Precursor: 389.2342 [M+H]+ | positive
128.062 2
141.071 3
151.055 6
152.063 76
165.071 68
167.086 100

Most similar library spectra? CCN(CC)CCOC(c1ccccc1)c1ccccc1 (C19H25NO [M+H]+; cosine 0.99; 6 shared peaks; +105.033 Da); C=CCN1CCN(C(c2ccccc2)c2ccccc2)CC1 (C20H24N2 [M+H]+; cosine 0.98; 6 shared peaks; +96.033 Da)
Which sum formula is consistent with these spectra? C24H28N4O
Q: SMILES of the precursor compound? c1ccc(C(c2ccccc2)N2CCN(Cc3nnc(C4CCC4)o3)CC2)cc1
Instrument: Bruker timsTOF Pro 2
CE: 60 eV
CCS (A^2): 196.5
